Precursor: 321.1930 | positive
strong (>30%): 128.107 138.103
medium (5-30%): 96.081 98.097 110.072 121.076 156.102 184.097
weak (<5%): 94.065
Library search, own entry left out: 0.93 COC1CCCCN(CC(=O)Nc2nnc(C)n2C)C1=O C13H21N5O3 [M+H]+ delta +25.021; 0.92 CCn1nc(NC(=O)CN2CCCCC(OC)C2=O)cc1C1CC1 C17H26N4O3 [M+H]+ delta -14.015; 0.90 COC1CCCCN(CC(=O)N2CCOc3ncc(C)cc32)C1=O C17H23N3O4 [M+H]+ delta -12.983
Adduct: [M+H]+
Formulas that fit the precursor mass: C16H24N4O3 (+2.8 ppm), C15H28O7 (+6.9 ppm), C16H27ClF2N2 (+8.2 ppm); 19 CHNOPSFCl formulas within 10 ppm
Based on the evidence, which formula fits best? C16H24N4O3
Fragment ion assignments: 184.097 C9H14NO3+; 156.102 C8H14NO2+; 138.103 C7H12N3+; 128.107 C7H14NO+; 121.076 C7H9N2+; 110.072 C5H8N3+; 98.097 C6H12N+; 96.081 C6H10N+
Contained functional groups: amide; lactam; methoxy; pyrazole
Structure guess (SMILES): COC1CCCCN(CC(=O)Nc2c3c(nn2C)CCC3)C1=O
Instrument: Bruker timsTOF Pro 2
CE: 40 eV
Collision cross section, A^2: 177.5
